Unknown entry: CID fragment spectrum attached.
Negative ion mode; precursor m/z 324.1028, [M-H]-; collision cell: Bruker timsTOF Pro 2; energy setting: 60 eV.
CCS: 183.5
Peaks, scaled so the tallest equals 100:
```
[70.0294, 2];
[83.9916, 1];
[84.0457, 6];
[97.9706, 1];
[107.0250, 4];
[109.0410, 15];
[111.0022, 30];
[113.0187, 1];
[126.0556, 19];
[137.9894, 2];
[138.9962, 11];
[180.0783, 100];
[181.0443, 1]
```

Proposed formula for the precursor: C14H18N3O4S-. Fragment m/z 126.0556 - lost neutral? C8H10N2O2S. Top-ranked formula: C14H19N3O4S. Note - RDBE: 7. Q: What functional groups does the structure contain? ester; amide; lactam; thiazole. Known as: ethyl 4-methyl-2-(3-methyl-6-oxopiperidine-3-amido)-1,3-thiazole-5-carboxylate. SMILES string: CCOC(=O)c1sc(NC(=O)C2(C)CCC(=O)NC2)nc1C.
